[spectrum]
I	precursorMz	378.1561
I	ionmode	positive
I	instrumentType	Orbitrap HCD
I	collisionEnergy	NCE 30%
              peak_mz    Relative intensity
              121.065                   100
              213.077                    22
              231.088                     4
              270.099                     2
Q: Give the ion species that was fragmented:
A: [M+H]+
Q: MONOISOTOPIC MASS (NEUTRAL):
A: 377.1488
Q: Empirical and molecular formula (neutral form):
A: C20H19N5O3
Q: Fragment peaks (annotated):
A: 121.065 C8H9O+
Q: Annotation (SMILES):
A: c12c(Nc3ccccc3)[nH]nc1n(Cc1ccc(OC)cc1)c(=O)n(C)c2=O
